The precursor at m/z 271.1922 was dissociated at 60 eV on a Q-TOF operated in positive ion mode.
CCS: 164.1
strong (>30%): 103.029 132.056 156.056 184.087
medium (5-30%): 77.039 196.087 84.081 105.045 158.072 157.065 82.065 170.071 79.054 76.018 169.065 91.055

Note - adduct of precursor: [M+H]+
What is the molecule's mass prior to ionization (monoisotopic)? 270.1844
Possible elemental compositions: C16H22N4 (+1.8 ppm), C13H23FN4O (-2.5 ppm), C10H24F2N4O2 (-6.7 ppm), C15H26O4 (+6.7 ppm); 5 CHNOPSFCl formulas within 10 ppm
Give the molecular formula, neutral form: C16H22N4
State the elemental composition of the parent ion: C16H23N4+
Interpreted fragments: 156.056 C9H6N3+, 132.056 C7H6N3+, 103.029 C6H3N2+
Give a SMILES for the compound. CC(C)N1C2CCC1CN(c1ccc(C#N)cn1)CC2
